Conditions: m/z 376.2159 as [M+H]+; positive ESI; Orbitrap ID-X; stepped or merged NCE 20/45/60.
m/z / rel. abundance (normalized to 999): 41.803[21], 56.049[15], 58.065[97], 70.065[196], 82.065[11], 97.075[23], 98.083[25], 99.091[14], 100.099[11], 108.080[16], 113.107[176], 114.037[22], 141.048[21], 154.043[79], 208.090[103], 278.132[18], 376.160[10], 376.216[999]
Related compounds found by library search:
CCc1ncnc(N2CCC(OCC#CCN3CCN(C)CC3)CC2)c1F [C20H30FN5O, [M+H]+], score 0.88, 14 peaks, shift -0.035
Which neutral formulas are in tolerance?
C14H29F4N5S (+1.7 ppm), C19H29N5OS (-1.8 ppm), C20H35Cl2NO (-2.5 ppm), C19H26FN5O2 (+4.2 ppm), C15H31F2NO7 (+4.7 ppm); 20 CHNOPSFCl formulas within 5 ppm
Deduce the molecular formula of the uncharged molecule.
C19H29N5OS
Which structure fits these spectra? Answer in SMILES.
C1CC1c1nsc(N2CCC(OCC#CCN3CCN(C)CC3)CC2)n1
